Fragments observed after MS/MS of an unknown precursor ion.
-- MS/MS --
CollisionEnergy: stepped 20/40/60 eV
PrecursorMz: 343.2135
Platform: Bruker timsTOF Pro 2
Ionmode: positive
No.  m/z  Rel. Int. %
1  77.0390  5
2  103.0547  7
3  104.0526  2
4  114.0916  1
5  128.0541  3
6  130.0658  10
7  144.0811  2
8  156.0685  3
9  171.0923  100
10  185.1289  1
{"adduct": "[M+H]+", "formula": "C19H26N4O2", "smiles": "CNC(=O)C1(COC)CCCN1Cc1cn(-c2ccccc2)nc1C"}
